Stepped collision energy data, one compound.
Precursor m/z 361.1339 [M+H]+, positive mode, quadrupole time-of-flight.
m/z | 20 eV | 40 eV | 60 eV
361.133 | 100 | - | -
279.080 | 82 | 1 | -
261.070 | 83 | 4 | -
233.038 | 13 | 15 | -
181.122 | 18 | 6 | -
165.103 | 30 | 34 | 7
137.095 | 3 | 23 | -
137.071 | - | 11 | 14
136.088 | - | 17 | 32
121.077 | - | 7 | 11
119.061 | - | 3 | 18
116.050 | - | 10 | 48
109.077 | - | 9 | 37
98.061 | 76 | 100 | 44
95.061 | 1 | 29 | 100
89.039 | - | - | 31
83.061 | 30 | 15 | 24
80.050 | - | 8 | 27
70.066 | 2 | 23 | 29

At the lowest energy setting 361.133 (C17H21N4O3S+) is the base peak; at the highest, 95.061 (C5H7N2+) is.
Q: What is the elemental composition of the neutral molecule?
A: C17H20N4O3S
Q: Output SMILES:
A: Cc1cccc(S(=O)(=O)NC2CCCOC2c2cnn(C)c2)c1C#N
Q: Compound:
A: 2-cyano-3-methyl-N-[(2R,3S)-2-(1-methyl-1H-pyrazol-4-yl)oxan-3-yl]benzene-1-sulfonamide
